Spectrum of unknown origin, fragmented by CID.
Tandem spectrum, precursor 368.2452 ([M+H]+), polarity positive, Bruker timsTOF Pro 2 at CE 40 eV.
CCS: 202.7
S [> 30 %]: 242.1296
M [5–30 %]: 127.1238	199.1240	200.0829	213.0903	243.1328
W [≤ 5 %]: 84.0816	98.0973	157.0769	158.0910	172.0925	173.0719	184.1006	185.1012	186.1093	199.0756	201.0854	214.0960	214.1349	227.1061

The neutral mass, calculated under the [M+H]+ assumption, is 368.2452 - 1.0073 = 367.2379 Da.
Exam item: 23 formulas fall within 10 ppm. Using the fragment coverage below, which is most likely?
C13H31ClFN9 +1.2 ppm, 20%
C21H29N5O +1.9 ppm, 89%
C13H33N7O3S +3.7 ppm, 74%
C16H29F4N5 +5.5 ppm, 13%
Best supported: C21H29N5O, mass error +1.9 ppm, RDBE 10.
Major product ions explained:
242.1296 C14H16N3O+, loss of C7H14N2
213.0903 C12H11N3O+, loss of C9H19N2
200.0829 C11H10N3O+, loss of C10H20N2
199.1240 C13H15N2+, loss of C8H15N3O
127.1238 C7H15N2+, loss of C14H15N3O
Everything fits 4-cyclopropyl-N-[1-(3-methylphenyl)-5-propyl-1H-pyrazol-4-yl]piperazine-1-carboxamide, C21H29N5O, SMILES CCCc1c(NC(=O)N2CCN(C3CC3)CC2)cnn1-c1cccc(C)c1.
